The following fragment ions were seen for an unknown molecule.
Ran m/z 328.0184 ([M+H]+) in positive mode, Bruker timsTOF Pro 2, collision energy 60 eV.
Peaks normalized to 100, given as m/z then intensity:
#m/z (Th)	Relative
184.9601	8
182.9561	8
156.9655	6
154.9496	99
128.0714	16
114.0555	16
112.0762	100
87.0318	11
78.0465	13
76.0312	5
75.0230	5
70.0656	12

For [M+H]+ the neutral molecule weighs 328.0184 - 1.0073 = 327.0111.
Allowing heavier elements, C13H14BrNO4 fits at +1.5 ppm (RDBE 7).
The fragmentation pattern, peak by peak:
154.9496 C6H4Br+, loss of C7H11NO4
128.0714 C6H10NO2+, loss of C7H5BrO2
114.0555 C5H8NO2+, loss of C8H7BrO2
112.0762 C6H10NO+, loss of C7H5BrO3
87.0318 C3H5NO2+, loss of C10H10BrO2
78.0465 C6H6+, loss of C7H9BrNO4
70.0656 C4H8N+, loss of C9H7BrO4; pyrrolinium (proline/pyrrolidine immonium)
The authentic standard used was 1-[2-(4-bromophenoxy)acetyl]pyrrolidine-3-carboxylic acid, C13H14BrNO4, SMILES O=C(O)C1CCN(C(=O)COc2ccc(Br)cc2)C1.
Some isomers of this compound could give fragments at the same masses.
